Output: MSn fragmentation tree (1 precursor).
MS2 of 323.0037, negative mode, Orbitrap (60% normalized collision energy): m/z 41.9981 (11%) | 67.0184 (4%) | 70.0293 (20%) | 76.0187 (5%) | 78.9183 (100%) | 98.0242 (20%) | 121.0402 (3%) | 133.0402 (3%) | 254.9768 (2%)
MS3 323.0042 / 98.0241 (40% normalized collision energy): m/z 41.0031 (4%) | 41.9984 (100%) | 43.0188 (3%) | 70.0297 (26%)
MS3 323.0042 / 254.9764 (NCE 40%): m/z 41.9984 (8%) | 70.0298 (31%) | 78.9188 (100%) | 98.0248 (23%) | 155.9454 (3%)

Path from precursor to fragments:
C13H12BrN2O3-, minus C9H8BrNO gives C4H4NO2-
C13H12BrN2O3-, minus C4H4O gives C9H8BrN2O2-
1. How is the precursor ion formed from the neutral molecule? [M-H]-
2. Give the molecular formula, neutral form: C13H13BrN2O3
3. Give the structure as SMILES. CC(O)(CNC(=O)c1cncc(Br)c1)c1ccco1
